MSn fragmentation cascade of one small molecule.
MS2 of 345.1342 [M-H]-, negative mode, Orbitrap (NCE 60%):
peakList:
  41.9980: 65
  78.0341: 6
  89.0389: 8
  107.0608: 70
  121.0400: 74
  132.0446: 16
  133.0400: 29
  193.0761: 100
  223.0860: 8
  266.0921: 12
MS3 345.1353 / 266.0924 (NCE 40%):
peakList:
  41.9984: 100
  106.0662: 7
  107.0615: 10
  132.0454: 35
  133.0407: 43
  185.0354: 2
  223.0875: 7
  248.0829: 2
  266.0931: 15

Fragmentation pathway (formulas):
C20H17N4O2-, minus C5H5N gives C15H12N3O2-
Best-fit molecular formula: C20H18N4O2. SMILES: Cc1ccnc(NC(=O)c2cccc(NC(=O)c3cccnc3)c2C)c1.
